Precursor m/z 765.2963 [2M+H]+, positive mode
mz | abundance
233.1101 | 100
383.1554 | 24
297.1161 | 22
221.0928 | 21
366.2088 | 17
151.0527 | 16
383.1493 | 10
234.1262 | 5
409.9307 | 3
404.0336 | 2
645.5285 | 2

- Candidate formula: C20H19FN4O3
- Instrument: Bruker timsTOF Pro 2
- Which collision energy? 60 eV
- Collision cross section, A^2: 275.4
